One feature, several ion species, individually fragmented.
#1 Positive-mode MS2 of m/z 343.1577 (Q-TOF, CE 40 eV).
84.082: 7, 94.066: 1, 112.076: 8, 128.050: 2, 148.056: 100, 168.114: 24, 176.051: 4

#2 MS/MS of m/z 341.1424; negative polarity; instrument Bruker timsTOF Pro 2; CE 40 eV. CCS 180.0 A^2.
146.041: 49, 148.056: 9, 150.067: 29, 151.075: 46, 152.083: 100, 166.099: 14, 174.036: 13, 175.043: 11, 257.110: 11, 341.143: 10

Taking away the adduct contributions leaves 342.1504 from 343.1577 as [M+H]+; 342.1497 from 341.1424 as [M-H]-.
- Which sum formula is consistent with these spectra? C18H19FN4O2
- Fragment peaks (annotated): from the [M-H]- precursor, 174.036 C10H5FNO-; 166.099 C8H12N3O-; 152.083 C7H10N3O-; 150.067 C7H8N3O-; 146.041 C9H5FN-
- SMILES: Cc1noc(C2CCN(C(=O)Cc3c[nH]c4cc(F)ccc34)CC2)n1
- Compound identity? 2-(6-fluoro-1H-indol-3-yl)-1-[4-(3-methyl-1,2,4-oxadiazol-5-yl)piperidin-1-yl]ethan-1-one
